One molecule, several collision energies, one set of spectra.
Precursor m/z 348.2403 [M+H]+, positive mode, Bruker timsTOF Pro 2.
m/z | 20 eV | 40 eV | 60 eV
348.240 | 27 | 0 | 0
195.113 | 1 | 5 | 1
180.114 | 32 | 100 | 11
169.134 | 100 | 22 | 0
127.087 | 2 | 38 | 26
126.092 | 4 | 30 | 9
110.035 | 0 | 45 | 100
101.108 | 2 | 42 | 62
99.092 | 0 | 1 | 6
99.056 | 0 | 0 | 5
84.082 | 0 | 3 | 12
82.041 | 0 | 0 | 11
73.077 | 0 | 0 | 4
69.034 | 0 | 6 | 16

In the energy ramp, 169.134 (C9H17N2O+) starts as the base peak and 110.035 (C4H4N3O+) ends as it.
From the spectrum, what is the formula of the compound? C18H29N5O2. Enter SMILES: C(=O)(Nc1ccn(CCC(C)C)n1)N1CCCN(C(=O)C2CC2)CC1. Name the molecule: 4-cyclopropanecarbonyl-N-[1-(3-methylbutyl)-1H-pyrazol-3-yl]-1,4-diazepane-1-carboxamide.
